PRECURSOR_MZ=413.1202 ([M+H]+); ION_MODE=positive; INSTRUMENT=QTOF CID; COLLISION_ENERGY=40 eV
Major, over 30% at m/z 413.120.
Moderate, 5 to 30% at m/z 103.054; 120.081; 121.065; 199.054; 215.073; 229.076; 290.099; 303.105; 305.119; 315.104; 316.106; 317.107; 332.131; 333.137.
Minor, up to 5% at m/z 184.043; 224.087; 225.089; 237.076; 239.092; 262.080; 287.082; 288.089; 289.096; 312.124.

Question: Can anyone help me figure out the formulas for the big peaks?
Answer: 332.131 C19H15FN5+; 303.105 C18H12FN4+; 215.073 C11H8FN4+
Question: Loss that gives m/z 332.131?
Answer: H3NO2S
Question: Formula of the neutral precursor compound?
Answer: C19H17FN6O2S
Question: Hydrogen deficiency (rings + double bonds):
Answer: 14
Question: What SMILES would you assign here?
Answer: Cc1cc(CNc2ccc3nnc(-c4ccc(F)cc4)n3n2)ccc1S(N)(=O)=O
